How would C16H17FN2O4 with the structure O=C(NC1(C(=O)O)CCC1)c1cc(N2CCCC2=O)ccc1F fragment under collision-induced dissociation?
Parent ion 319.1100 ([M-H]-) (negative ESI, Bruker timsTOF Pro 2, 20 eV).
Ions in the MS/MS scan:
319.110,100 <C16H16FN2O4->; 178.067,47 <C10H9FNO->; 255.114,20 <C15H15N2O2->; 299.104,13 <C16H15N2O4->; 227.082,10 <C13H11N2O2->; 291.079,8 <C14H12FN2O4->; 201.066,6 <C11H9N2O2->; 247.090,3 <C13H12FN2O2->;
96.045,3 <C5H6NO->
CCS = 182.9
